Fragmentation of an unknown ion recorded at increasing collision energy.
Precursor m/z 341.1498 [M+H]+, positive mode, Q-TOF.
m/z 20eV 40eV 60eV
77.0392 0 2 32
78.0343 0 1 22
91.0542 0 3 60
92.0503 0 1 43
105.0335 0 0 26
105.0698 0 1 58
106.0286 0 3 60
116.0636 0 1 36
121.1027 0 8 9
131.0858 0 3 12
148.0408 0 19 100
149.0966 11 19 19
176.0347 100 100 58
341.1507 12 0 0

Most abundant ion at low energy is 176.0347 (C9H6NO3+); at high energy it is 148.0408 (C8H6NO2+).
{"fragments": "176.0347 C9H6NO3+, 149.0966 C10H13O+, 148.0408 C8H6NO2+, 131.0858 C10H11+, 116.0636 C9H8+, 106.0286 C6H4NO+, 105.0698 C8H9+, 105.0335 C7H5O+", "formula": "C19H20N2O4", "smiles": "Cc1cc(CCNC(=O)c2ccc3c(c2)OCC(=O)N3)cc(C)c1O"}
